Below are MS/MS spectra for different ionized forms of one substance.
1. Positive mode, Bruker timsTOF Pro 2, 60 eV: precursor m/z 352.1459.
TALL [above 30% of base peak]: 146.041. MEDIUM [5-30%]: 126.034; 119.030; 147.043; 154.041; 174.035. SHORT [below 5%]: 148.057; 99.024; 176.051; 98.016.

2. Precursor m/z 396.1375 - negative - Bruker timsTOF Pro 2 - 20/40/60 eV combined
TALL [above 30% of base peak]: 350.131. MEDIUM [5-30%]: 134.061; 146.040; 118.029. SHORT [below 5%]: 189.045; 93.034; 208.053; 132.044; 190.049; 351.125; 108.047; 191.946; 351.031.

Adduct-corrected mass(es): 351.1386 from 352.1459 as [M+H]+, 351.1393 from 396.1375 as [M+HCOO]-.
Formula	C20H18FN3O2
Fragments	from the [M+H]+ precursor, 174.035 C10H5FNO+, 148.057 C9H7FN+, 146.041 C9H5FN+, 126.034 C9H4N+
Smiles	n1cc(C(=O)N2CCN(c3ccccc3O)CC2)cc2cc(F)ccc12
Name	2-[4-(6-fluoroquinoline-3-carbonyl)piperazin-1-yl]phenol
